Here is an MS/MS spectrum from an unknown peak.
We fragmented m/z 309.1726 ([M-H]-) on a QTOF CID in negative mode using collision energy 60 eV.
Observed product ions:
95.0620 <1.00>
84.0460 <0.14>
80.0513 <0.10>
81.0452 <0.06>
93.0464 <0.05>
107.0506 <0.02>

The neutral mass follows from [M-H]- as 309.1726 + 1.0073 = 310.1799 Da.
23 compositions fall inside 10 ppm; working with C18H22N4O (+1.7 ppm; RDBE 10).
Working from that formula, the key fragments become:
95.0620 C5H7N2-, loss of C13H14N2O
93.0464 C5H5N2-, loss of C13H16N2O
84.0460 C4H6NO-, loss of C14H15N3
81.0452 C4H5N2-, loss of C14H16N2O
80.0513 C5H6N-, loss of C13H15N3O
Each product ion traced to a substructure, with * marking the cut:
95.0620 *c1cnn(C)c1C
93.0464 *c1cnn(C)c1C
84.0460 *CC(=O)NC(*)C
Best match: Cc1c(C(C)NC(=O)CCc2c[nH]c3ccccc23)cnn1C [C18H22N4O]
